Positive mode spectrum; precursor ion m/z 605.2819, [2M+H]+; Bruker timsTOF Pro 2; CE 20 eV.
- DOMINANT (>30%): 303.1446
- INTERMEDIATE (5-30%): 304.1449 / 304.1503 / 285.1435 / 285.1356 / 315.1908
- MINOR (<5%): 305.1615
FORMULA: C15H18N4O3
FRAGMENTS: 303.1446 C15H19N4O3+; 285.1356 C15H17N4O2+
RDBE: 9
SMILES: CC1(NC(=O)c2cnn3cccnc23)CCCCC1C(=O)O
